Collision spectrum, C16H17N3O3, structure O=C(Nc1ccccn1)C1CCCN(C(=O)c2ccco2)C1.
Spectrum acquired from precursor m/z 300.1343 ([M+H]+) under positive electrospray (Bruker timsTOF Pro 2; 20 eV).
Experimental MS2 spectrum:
94.066 5
95.013 19
95.061 5
138.055 10
178.086 12
206.082 100
232.108 3
300.135 78
